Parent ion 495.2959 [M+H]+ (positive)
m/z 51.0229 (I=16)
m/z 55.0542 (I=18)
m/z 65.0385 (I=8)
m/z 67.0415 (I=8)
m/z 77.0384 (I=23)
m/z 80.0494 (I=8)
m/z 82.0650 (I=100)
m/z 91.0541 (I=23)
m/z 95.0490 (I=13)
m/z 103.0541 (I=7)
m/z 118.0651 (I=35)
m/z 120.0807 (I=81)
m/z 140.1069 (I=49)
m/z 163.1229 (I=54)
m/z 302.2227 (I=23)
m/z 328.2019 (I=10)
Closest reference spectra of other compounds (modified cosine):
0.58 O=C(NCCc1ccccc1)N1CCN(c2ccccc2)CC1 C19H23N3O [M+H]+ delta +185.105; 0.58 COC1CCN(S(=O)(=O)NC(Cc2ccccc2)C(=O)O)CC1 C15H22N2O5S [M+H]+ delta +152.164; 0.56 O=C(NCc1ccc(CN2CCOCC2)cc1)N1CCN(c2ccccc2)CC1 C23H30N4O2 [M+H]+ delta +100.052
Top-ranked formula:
C28H38N4O4
Can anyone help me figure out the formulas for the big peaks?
163.1229 C10H15N2+, 140.1069 C8H14NO+, 120.0807 C8H10N+, 118.0651 C8H8N+, 82.0650 C5H8N+
Which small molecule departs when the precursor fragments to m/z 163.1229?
C18H24N2O4
What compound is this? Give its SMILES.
CCOC(=O)c1c(C)[nH]c(C(=O)N2CCC(C(C)C(=O)N3CCN(c4ccccc4)CC3)CC2)c1C
Instrument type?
Orbitrap ID-X, MSn scans merged into one pseudo-MS2
CE:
stepped or merged NCE 15/20/30/40/60
